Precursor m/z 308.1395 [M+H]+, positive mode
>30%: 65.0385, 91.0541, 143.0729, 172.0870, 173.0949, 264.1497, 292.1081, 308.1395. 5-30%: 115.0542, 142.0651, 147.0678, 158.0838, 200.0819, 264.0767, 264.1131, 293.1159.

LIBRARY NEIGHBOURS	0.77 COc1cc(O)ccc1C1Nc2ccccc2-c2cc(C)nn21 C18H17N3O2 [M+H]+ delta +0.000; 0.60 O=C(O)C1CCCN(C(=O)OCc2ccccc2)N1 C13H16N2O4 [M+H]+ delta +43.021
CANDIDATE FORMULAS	C10H19ClFN7O (-0.5 ppm), C18H17N3O2 (+0.5 ppm), C12H22ClF4NO (-1.2 ppm), C13H20F3N3S (-2.5 ppm); 17 CHNOPSFCl formulas within 5 ppm
FORMULA	C18H17N3O2
FRAGMENTS	173.0949 C10H11N3+, 143.0729 C10H9N+, 91.0541 C7H7+
RDBE	12
SMILES	Cc1cc(NNC(=O)OCc2ccccc2)c2ccccc2n1
NAME	benzyl 2-(2-methyl-4-quinolinyl)hydrazinecarboxylate
INSTRUMENT	Orbitrap ID-X, MSn scans merged into one pseudo-MS2
COLLISION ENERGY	merged NCE 20/30/40/45/60
